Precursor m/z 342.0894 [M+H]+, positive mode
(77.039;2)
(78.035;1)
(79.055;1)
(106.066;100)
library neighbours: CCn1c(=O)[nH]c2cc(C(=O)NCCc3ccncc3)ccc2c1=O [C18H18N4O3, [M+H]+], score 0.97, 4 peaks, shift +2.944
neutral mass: 341.0810
formula: C15H14F3N3OS
rdbe: 9
groups: amide; thioether; pyridine; trifluoromethyl
smiles: CN(CCc1ccncc1)C(=O)c1cccnc1SC(F)(F)F
instrument: Bruker timsTOF Pro 2
collision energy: 40 eV
ccs: 168.3
